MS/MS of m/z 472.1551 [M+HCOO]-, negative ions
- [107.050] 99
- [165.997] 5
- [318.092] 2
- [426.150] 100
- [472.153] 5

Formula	C22H25N3O4S
Rdbe	12
Smiles	Cc1ccc(OCCNC(=O)C2CCN(S(=O)(=O)c3ccc(C#N)cc3)CC2)cc1
Instrument	Bruker timsTOF Pro 2
Collision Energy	20 eV
Ccs	211.3
